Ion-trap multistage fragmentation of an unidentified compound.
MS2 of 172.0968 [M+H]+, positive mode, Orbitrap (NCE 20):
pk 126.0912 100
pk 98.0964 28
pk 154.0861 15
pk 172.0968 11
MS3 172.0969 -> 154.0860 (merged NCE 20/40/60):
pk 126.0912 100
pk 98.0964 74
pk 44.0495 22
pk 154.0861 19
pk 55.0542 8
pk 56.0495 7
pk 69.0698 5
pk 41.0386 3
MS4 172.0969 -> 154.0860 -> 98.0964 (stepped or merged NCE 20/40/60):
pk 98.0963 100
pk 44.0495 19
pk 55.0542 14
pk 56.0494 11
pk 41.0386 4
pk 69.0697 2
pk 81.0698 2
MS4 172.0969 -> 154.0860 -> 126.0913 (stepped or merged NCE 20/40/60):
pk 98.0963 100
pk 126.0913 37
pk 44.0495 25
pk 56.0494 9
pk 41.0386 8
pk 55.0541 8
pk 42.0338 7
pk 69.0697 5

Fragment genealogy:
C8H14NO3+ -(H2O)-> C8H12NO2+ -(C2O2)-> C6H12N+
C8H14NO3+ -(H2O)-> C8H12NO2+ -(CO)-> C7H12NO+
- Provide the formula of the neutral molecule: C8H13NO3
- Deduced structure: O=C(O)CN1CCCCCC1=O
